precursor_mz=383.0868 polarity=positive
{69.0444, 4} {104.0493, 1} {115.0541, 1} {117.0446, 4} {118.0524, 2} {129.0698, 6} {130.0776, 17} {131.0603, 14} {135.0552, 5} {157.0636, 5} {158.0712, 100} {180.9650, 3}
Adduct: [M+H]+
Formula: C19H19BrN4
Smiles: Brc1cccc(C2(CNC(c3cccnc3)c3ncc[nH]3)CC2)c1
Instrument: Orbitrap ID-X
Collision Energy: NCE 60%
